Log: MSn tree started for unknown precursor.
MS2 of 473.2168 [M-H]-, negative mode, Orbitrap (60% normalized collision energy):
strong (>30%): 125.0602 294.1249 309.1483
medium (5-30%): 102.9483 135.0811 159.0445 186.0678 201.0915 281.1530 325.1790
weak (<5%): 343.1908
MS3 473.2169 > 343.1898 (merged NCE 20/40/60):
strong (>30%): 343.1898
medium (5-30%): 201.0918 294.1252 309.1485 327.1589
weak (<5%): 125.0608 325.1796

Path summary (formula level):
C26H33O8- -(C5H6O4)-> C21H27O4-
So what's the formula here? C26H34O8
Ontology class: Steroids and steroid derivatives / Pregnane steroids
Structure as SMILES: CC1CC2C(C(O)CC3(C)C2CCC3(O)C(=O)COC(=O)CCC(=O)O)C2(C)C=CC(=O)C=C12
Compound: Methylprednisolone hemisuccinate
